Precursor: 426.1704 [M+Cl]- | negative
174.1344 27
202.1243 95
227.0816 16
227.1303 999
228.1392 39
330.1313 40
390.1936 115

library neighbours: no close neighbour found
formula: C22H25N5O2
fragments: 390.1936 C22H24N5O2-; 227.1303 C13H15N4-; 202.1243 C13H16NO-
smiles: COc1ccccc1CNC(=O)N1CCCC(c2n[nH]c(-c3ccccc3)n2)C1
instrument: Bruker timsTOF Pro 2
collision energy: stepped 20/40/60 eV
ccs: 208.5
